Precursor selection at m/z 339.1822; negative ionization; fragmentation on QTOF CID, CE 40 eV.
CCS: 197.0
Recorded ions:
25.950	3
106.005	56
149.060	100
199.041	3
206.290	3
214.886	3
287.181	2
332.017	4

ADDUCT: [M-H]-
FORMULA: C19H24N4O2
GROUPS: tertiary amine; nitrile; benzene ring; morpholine
SMILES: CC(C)c1nc(C#N)c(NCC(c2ccccc2)N2CCOCC2)o1
